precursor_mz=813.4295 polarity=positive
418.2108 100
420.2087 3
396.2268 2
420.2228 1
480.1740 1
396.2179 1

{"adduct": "[2M+Na]+", "formula": "C23H29N3O3", "fragments": "418.2108 C23H29N3NaO3+", "instrument": "Bruker timsTOF Pro 2", "collision_energy": "40 eV", "ccs": "282.7"}
